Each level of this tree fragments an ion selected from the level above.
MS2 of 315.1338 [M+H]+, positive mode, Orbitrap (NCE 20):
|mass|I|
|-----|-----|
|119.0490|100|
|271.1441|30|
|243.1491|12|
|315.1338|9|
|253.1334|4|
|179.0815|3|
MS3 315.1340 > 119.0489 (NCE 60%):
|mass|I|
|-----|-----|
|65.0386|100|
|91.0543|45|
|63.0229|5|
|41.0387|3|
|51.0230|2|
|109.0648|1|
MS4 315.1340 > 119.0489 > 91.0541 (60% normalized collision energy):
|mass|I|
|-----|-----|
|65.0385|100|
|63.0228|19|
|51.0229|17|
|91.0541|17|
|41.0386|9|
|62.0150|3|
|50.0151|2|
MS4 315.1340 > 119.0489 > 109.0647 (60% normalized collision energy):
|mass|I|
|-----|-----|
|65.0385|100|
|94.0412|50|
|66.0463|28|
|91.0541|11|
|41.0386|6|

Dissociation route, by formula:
C17H19N2O4+ -(C9H12N2O3)-> C8H7O+ -(CO)-> C7H7+
FORMULA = C17H18N2O4
SMILES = Cc1ccc(C(=O)N2CCC(c3ocnc3C(=O)O)CC2)cc1
